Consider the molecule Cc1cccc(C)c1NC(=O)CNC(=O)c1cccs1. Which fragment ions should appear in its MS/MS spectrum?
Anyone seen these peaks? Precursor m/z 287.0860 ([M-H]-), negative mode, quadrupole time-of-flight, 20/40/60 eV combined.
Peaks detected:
120.080 <11%>, 122.008 <7%>, 203.083 <100%>, 287.087 <56%>
